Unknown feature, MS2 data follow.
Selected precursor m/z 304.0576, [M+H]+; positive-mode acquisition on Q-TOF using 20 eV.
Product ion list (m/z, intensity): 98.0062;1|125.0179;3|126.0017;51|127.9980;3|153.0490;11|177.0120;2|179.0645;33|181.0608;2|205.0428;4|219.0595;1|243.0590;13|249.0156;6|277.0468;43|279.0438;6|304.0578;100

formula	C14H13N3OS2
smiles	CCN(C(=O)c1scnc1C)c1nc2ccccc2s1
